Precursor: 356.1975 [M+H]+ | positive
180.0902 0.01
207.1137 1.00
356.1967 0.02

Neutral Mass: 355.1896
Formula: C20H25N3O3
Fragments: 207.1137 C11H15N2O2+
Groups: amide; methoxy; aniline nitrogen; benzene ring
Smiles: COCC(=O)Nc1ccc(NC(C)C(=O)Nc2cc(C)ccc2C)cc1
Instrument: Bruker timsTOF Pro 2
Collision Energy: 20 eV
Ccs: 200.8
